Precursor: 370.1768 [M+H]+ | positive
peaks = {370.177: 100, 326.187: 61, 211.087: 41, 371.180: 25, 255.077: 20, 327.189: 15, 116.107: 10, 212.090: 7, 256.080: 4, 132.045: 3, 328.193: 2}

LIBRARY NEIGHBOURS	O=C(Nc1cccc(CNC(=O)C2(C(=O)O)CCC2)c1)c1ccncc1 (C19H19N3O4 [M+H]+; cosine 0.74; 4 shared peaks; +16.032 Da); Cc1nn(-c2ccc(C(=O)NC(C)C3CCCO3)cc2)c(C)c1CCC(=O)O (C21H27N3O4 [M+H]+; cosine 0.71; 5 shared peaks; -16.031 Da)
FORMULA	C20H23N3O4
PRECURSOR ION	C20H24N3O4+
FRAGMENTS	326.187 C19H24N3O2+; 255.077 C14H11N2O3+; 211.087 C13H11N2O+; 132.045 C8H6NO+; 116.107 C6H14NO+
SMILES	CC1CN(Cc2ccccc2NC(=O)c2ccc(C(=O)O)nc2)CC(C)O1
NAME	5-({2-[(2,6-dimethylmorpholin-4-yl)methyl]phenyl}carbamoyl)pyridine-2-carboxylic acid
INSTRUMENT	Bruker timsTOF Pro 2
COLLISION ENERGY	20 eV
CCS	193.6
